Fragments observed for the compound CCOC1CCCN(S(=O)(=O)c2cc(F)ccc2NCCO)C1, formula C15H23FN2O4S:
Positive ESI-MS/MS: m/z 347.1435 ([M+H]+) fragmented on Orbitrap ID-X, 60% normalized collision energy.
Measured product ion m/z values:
mz,intensity,formula
84.0807,100,C5H10N+
109.0448,51,C7H6F+
158.0071,47,C6H5FNOS+
110.0401,30,C6H5FN+
152.0507,23,C8H7FNO+
124.0558,20,C7H7FN+
83.0291,19,
151.0429,16,
154.0122,14,C7H5FNS+
56.0495,13,C3H6N+
135.0480,11,
126.0350,11,
111.0241,10,
127.0012,10,
200.0179,9,C8H7FNO2S+
113.0397,8,
